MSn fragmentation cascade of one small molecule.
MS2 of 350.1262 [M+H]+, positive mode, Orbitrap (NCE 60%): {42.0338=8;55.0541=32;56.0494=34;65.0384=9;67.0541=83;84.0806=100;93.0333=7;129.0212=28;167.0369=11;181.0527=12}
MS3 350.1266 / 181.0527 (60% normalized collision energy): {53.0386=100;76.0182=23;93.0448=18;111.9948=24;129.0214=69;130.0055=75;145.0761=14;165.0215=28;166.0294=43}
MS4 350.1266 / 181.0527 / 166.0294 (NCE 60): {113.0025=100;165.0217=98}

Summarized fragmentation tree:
C17H21ClN3O3+, minus C8H11NO3 gives C9H10ClN2+, minus CH3 gives C8H7ClN2+
Which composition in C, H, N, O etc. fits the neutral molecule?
C17H20ClN3O3
SMILES:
O=C(O)C1(C(=O)N2CCC(Nc3ncccc3Cl)CC2)CC=CC1
